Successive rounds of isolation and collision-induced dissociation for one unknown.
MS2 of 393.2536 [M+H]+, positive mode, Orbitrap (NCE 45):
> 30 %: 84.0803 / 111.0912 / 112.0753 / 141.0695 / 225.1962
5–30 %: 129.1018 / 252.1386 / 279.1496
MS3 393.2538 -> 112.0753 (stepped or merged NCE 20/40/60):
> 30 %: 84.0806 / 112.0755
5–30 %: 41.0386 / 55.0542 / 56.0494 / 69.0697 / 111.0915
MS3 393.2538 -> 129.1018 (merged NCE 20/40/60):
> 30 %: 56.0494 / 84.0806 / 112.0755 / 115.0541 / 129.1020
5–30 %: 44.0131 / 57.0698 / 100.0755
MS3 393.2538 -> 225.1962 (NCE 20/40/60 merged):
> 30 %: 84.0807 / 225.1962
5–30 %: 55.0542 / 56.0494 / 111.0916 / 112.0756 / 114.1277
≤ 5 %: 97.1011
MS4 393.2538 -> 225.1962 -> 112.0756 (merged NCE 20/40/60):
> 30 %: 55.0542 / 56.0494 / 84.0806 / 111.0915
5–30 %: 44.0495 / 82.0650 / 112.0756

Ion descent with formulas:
C25H33N2O2+ -(C19H23NO)-> C6H10NO+
C25H33N2O2+ -(C19H20O)-> C6H13N2O+
C25H33N2O2+ -(C12H8O)-> C13H25N2O+ -(C7H15N)-> C6H10NO+
{"formula": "C25H32N2O2", "smiles": "O=C(NC1CCCCCC1)C1CCCN(C(=O)Cc2cccc3ccccc23)C1", "name": "N-CYCLOHEPTYL-1-[2-(NAPHTHALEN-1-YL)ACETYL]PIPERIDINE-3-CARBOXAMIDE"}
